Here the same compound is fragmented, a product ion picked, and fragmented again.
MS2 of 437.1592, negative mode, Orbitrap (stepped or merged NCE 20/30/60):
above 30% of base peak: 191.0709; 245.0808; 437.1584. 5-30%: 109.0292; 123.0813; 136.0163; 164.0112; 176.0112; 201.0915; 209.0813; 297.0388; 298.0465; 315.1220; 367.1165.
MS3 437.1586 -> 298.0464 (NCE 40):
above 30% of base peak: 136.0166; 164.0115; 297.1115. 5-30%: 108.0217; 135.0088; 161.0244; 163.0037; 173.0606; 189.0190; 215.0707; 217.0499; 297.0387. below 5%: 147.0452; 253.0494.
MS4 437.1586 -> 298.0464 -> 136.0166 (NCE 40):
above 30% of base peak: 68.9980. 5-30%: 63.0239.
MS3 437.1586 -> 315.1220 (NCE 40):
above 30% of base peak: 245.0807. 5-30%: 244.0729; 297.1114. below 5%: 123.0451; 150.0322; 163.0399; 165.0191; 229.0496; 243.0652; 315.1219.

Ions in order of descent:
C25H25O7- -(C9H15O)-> C16H10O6-
C25H25O7- -(C7H6O2)-> C18H19O5-
Question: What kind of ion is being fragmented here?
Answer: [M-H]-
Question: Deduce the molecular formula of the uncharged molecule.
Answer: C25H26O7
Question: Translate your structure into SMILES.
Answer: C(C=C(C)C)c1c(-c2ccc(O)cc2O)oc2c(CC(O)C(=C)C)c(O)cc(O)c2c1=O
